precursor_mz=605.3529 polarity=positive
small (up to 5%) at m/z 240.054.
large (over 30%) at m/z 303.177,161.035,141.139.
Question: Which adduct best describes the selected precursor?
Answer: [2M+H]+
Question: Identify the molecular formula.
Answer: C16H22N4O2
Question: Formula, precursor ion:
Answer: C32H45N8O4+
Question: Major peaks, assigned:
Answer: 161.035 C8H5N2O2+, 141.139 C8H17N2+
Question: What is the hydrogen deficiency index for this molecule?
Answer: 8
Question: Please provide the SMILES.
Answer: CCC1CN(C)CCCN1C(=O)c1cc(-c2ccoc2)n[nH]1
Question: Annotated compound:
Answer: 2-ethyl-1-[3-(furan-3-yl)-1H-pyrazole-5-carbonyl]-4-methyl-1,4-diazepane
Question: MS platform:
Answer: Bruker timsTOF Pro 2
Question: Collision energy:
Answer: 60 eV
Question: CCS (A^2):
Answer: 244.9
